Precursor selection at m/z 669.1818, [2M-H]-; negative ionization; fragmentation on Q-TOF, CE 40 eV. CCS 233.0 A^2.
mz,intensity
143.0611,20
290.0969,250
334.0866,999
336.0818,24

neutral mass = 335.0940
formula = C15H17N3O4S
fragments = 334.0866 C15H16N3O4S-; 290.0969 C14H16N3O2S-
smiles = CC1(C(=O)O)CCN(S(=O)(=O)c2cnn(-c3ccccc3)c2)C1
